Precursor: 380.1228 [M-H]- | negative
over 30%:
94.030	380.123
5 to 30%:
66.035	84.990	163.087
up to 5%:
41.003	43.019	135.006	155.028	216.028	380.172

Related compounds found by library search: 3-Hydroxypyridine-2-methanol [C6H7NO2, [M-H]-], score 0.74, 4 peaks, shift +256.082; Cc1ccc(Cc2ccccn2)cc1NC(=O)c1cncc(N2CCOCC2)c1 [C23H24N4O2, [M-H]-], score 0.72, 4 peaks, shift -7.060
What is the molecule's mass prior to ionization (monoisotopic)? 381.1300
Anyone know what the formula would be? C18H18F3N3O3
Fragment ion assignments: 163.087 C9H11N2O-, 84.990 CF3O-, 66.035 C4H4N-
2D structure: O=C(NCc1ccc(OC(F)(F)F)cc1)c1cncc(N2CCOCC2)c1
Instrument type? Orbitrap ID-X, MSn scans merged into one pseudo-MS2
Collision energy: NCE 20/40/45/60 merged
